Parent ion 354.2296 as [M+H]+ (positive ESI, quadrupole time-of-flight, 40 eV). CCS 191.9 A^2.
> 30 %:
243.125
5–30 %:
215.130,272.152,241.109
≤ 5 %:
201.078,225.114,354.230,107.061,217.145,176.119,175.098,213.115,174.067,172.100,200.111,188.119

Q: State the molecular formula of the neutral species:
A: C20H27N5O
Q: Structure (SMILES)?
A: Cc1cc(C)nc(-n2cc(C(=O)N3CC4C(C3)C4(C)C)c(C(C)C)n2)n1
